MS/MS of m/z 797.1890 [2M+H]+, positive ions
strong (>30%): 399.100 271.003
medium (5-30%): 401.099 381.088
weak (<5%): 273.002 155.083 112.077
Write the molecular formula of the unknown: C18H17F3N2O3S. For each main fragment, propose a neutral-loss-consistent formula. 381.088 C18H16F3N2O2S+; 271.003 C12H6F3O2S+. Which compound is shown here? N-[(2-methyl-5-oxopyrrolidin-2-yl)methyl]-5-[4-(trifluoromethoxy)phenyl]thiophene-2-carboxamide. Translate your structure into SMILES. CC1(CNC(=O)c2ccc(-c3ccc(OC(F)(F)F)cc3)s2)CCC(=O)N1. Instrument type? Bruker timsTOF Pro 2. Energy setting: 40 eV. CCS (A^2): 265.5.
